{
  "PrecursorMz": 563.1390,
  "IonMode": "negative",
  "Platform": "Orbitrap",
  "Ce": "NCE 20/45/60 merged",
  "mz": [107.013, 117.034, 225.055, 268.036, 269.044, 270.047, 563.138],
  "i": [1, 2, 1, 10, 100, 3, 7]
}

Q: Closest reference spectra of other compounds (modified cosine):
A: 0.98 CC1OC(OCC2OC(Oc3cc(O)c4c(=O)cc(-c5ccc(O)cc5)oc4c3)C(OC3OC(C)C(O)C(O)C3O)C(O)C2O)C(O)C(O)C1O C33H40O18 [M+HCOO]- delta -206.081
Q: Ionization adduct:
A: [M-H]-
Q: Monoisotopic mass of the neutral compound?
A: 564.1479
Q: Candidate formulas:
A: C18H33Cl2F3N2O10 (-0.3 ppm), C21H37ClO11S2 (-0.5 ppm), C16H28ClF6N6O5P (+2.0 ppm), C25H35Cl2O8P (+2.9 ppm), C26H28O14 (-2.9 ppm); 384 CHNOPSFCl formulas within 5 ppm
Q: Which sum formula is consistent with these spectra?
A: C26H28O14
Q: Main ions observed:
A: 269.044 C15H9O5-, 268.036 C15H8O5-
Q: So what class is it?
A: Phenylpropanoids and polyketides > Flavonoids > Flavonoid glycosides
Q: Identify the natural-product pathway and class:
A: Shikimates and Phenylpropanoids; Flavonoids
Q: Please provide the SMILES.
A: c1(-c2cc(=O)c3c(O)cc(OC4OC(CO)C(O)C(O)C4OC4OCC(O)(CO)C4O)cc3o2)ccc(O)cc1
Q: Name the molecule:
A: apiin
Q: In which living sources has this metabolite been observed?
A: Petroselinum crispum, Linum salsoloides and others
